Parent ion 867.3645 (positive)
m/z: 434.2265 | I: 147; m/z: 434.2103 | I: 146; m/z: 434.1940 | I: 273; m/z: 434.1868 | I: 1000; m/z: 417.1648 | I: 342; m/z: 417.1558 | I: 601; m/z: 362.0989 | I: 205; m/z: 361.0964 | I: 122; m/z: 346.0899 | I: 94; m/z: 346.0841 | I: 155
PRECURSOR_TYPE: [2M+H]+
Which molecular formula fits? C20H27N5O4S
Identified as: 3-{1-[4-(diethylcarbamoyl)benzenesulfonyl]piperidin-3-yl}-1H-pyrazole-5-carboxamide
Structural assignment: CCN(CC)C(=O)c1ccc(S(=O)(=O)N2CCCC(c3cc(C(N)=O)[nH]n3)C2)cc1
MS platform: Bruker timsTOF Pro 2
CE: 60 eV
CCS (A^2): 281.4
